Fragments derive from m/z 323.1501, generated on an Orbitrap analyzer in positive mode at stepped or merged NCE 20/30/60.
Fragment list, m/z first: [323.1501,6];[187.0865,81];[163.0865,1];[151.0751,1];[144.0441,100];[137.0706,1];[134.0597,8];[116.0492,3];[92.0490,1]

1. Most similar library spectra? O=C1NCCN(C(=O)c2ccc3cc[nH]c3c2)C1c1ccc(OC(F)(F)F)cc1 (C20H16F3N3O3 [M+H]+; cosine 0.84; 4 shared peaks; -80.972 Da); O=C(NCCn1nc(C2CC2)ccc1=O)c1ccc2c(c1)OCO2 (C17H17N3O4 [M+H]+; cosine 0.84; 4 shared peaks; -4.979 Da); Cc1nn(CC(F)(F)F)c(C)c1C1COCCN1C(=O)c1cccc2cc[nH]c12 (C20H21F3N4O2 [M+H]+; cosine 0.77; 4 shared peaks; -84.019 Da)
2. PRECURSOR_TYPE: [M+H]+
3. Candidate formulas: C18H18N4O2 (-0.5 ppm), C12H23ClF4N2O (-2.1 ppm), C13H19ClN8 (+2.2 ppm), C15H27FO2S2 (-2.6 ppm), C7H21ClF2N8O2 (-4.9 ppm); 21 CHNOPSFCl formulas within 5 ppm
4. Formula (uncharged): C18H18N4O2
5. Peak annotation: 187.0865 C11H11N2O+, 144.0441 C9H6NO+, 134.0597 C8H8NO+
6. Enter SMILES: n1cn(CCNC(=O)c2ccc3cc[nH]c3c2)c(=O)cc1C1CC1
